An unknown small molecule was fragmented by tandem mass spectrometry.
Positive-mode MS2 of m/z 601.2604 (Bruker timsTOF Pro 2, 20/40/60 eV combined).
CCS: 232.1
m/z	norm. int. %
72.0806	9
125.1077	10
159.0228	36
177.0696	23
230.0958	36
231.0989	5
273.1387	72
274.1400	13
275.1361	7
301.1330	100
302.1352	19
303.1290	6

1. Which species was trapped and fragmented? [2M+H]+
2. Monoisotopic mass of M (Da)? 300.1256
3. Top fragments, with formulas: 301.1330 C12H21N4O3S+, 230.0958 C9H16N3O2S+, 125.1077 C7H13N2+, 72.0806 C4H10N+
4. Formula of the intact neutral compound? C12H20N4O3S
5. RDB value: 5
6. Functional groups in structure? lactam, sulfonamide, pyrazole
7. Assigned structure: CCC1C(=O)NCCCN1S(=O)(=O)c1c(C)n[nH]c1C
